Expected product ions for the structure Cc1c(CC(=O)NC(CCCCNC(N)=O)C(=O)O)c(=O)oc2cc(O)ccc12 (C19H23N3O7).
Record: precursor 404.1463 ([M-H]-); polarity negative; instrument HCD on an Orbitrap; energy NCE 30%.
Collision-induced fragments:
127.0867=4 C6H11N2O-
135.0441=7 C8H7O2-
145.0971=74 C6H13N2O2-
171.0763=14 C7H11N2O3-
188.1026=64 C7H14N3O3-
189.0543=25
215.0335=100
317.1484=8 C17H21N2O4-
343.1277=20 C18H19N2O5-
361.1382=8 C18H21N2O6-
387.1177=6 C19H19N2O7-
404.1443=3 C19H22N3O7-
